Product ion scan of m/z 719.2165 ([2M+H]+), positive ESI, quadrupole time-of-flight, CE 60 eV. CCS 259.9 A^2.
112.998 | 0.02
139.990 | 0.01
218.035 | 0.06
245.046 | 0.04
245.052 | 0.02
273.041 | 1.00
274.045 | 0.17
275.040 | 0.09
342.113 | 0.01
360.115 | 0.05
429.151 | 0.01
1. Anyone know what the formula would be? C18H18ClN3O3
2. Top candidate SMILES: Cc1ccc(NC(=O)c2ccc(Cl)cn2)cc1C(=O)N1CCOCC1
3. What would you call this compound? 5-chloro-N-[4-methyl-3-(morpholine-4-carbonyl)phenyl]pyridine-2-carboxamide
